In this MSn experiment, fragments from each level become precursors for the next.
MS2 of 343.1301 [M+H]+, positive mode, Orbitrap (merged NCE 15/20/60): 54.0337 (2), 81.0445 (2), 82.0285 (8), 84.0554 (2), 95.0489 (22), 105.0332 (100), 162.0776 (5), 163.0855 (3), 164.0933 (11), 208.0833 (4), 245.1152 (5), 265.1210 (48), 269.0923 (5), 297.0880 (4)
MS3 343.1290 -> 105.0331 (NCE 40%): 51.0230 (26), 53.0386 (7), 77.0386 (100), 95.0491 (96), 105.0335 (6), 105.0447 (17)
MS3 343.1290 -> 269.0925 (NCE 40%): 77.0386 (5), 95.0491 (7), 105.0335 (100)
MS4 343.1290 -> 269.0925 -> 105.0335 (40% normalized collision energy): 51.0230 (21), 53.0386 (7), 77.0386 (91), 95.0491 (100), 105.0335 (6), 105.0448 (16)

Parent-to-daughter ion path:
C18H19N2O5+ -(C11H14N2O4)-> C7H5O+
C18H19N2O5+ -(C3H6O2)-> C15H13N2O3+ -(C8H8N2O2)-> C7H5O+
formula: C18H18N2O5
smiles: CCOC(=O)C(Cc1ccc([N+](=O)[O-])cc1)NC(=O)c1ccccc1
